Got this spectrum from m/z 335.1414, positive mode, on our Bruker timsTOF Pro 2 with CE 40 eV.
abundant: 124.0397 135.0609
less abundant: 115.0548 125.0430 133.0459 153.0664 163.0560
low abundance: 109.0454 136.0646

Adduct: [M+H]+
Neutral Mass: 334.1329
Precursor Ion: C17H20FN2O4+
Fragments: 163.0560 C10H8FO+, 153.0664 C7H9N2O2+, 135.0609 C9H8F+, 133.0459 C9H6F+, 124.0397 C6H6NO2+
Diagnostic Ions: 109.0454 = fluorobenzyl
Formula: C17H19FN2O4
Rdbe: 9
Groups: ester, amide, methoxy, benzene ring, aryl fluoride
Smiles: C(CNC(=O)c1ncoc1CC)(Cc1ccccc1F)C(=O)OC
Name: methyl 3-[(5-ethyl-1,3-oxazol-4-yl)formamido]-2-[(2-fluorophenyl)methyl]propanoate
